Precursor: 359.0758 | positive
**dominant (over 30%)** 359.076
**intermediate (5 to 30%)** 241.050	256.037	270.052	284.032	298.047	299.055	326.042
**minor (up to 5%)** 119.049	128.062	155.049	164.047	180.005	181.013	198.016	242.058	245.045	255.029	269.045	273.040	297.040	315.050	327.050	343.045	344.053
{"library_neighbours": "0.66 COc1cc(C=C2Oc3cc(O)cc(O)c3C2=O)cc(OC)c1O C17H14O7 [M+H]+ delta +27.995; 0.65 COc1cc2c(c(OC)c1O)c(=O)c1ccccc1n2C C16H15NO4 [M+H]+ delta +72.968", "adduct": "[M+H]+", "candidate_formulas": "C13H21Cl2FN2O2S (+0.1 ppm), C18H14O8 (-1.0 ppm), C17H9F3N4O2 (+2.1 ppm), C19H18O3S2 (-3.4 ppm); 72 CHNOPSFCl formulas within 5 ppm", "formula": "C18H14O8", "precursor_ion": "C18H15O8+", "np_class": "Shikimates and Phenylpropanoids > Isoflavonoids > Isoflavones", "smiles": "COc1cc(-c2coc3cc4c(c(O)c3c2=O)OCO4)cc(O)c1OC", "name": "Dichotomitin", "instrument": "Orbitrap ID-X, MSn scans merged into one pseudo-MS2", "collision_energy": "stepped or merged NCE 20/40/45/60"}
